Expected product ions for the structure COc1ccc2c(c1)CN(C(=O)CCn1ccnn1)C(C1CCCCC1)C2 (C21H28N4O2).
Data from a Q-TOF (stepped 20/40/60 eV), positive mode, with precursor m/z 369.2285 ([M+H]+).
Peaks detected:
MZ | int [%] | Annotation
---: | ---: | ---:
83.0857 | 5 | C6H11+
91.0548 | 12 | C7H7+
117.0670 | 5 | 
121.0653 | 7 | C8H9O+
124.0512 | 5 | C5H6N3O+
132.0577 | 23 | 
135.0811 | 14 | C9H11O+
146.0731 | 4 | 
147.0811 | 67 | C10H11O+
161.0967 | 11 | C11H13O+
176.0712 | 19 | C10H10NO2+
204.1018 | 4 | C12H14NO2+
229.1587 | 7 | C16H21O+
300.1960 | 100 | C19H26NO2+
341.2219 | 12 | 
369.2287 | 32 | C21H29N4O2+
Collision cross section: 195.4
